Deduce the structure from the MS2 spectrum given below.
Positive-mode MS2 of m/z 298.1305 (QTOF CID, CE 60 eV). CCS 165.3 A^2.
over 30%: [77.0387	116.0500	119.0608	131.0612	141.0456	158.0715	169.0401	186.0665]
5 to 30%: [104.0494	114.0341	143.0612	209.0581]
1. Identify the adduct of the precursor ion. [M+H]+
2. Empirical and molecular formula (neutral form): C15H15N5O2
3. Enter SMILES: CNC(=O)CCc1nc2c(cnn2-c2ccccc2)c(=O)[nH]1
